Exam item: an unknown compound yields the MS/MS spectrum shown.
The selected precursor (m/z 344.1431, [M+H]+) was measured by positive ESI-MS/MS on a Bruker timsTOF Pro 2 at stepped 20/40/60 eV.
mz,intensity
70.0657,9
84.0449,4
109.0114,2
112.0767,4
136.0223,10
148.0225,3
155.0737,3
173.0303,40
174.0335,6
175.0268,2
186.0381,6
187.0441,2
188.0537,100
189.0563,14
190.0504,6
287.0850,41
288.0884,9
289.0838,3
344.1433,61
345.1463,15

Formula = C18H21N3O2S
Name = 4-[2-(1,3-benzothiazol-2-yl)pyrrolidine-1-carbonyl]-1-ethylpyrrolidin-2-one
Smiles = CCN1CC(C(=O)N2CCCC2c2nc3ccccc3s2)CC1=O
